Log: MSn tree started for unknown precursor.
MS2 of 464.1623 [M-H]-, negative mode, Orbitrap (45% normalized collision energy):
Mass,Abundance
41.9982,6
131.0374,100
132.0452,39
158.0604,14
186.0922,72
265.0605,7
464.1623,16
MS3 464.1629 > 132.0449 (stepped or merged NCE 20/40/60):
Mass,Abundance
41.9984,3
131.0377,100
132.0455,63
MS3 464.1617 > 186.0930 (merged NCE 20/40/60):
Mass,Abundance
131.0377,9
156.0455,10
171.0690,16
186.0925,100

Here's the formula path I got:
C28H22N3O4- -(C20H16N2O3)-> C8H6NO-
C28H22N3O4- -(C16H10N2O3)-> C12H12NO-
formula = C28H23N3O4
smiles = c12ccccc1C(C1CCN(C(=O)c3cccc(N4C(=O)c5ccccc5C4=O)c3)CC1)C(=O)N2
